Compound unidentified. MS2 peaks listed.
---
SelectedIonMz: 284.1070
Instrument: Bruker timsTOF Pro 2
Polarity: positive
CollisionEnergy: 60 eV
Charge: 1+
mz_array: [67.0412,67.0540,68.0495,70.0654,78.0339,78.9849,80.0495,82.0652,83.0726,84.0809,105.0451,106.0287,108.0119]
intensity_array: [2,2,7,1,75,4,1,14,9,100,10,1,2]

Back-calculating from [M+H]+, 284.1070 - 1.0073 yields a neutral mass of 283.0997 Da.
Accurate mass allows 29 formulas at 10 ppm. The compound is C12H17N3O3S (+2.3 ppm, 6 rings plus double bonds).
Annotated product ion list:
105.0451 C6H5N2+, loss of C6H13NO3S
84.0809 C5H10N+, loss of C7H8N2O3S; tetrahydropyridinium (piperidine type)
83.0726 C5H9N+, loss of C7H9N2O3S
82.0652 C5H8N+, loss of C7H10N2O3S
78.0339 C5H4N+, loss of C7H14N2O3S
Pieces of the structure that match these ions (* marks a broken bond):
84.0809 *C1CCCN(*)C1
83.0726 *C1CCCN(*)C1
82.0652 *C1CCCN(*)C1
78.0339 *c1ccccn1
Result: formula C12H17N3O3S, SMILES CS(=O)(=O)N1CCCC(NC(=O)c2ccccn2)C1
